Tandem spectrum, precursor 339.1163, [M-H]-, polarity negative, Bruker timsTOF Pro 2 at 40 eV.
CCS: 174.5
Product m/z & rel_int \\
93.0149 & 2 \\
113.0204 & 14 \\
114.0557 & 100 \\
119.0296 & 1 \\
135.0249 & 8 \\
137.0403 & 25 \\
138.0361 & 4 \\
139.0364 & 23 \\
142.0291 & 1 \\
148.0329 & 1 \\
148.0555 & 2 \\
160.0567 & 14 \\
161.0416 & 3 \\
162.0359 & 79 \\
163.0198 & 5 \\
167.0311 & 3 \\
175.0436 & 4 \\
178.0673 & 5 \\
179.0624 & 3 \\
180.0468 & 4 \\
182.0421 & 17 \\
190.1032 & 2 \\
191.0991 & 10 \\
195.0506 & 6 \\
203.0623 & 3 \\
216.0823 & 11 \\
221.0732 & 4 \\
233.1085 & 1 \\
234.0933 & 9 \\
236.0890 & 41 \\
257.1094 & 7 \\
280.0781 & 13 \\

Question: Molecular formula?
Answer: C16H18F2N2O4
Question: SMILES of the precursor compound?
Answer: CC(=O)NC(CC(=O)N1CCC(C(=O)O)C1)c1ccc(F)cc1F
Question: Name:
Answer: 1-[3-(2,4-difluorophenyl)-3-acetamidopropanoyl]pyrrolidine-3-carboxylic acid
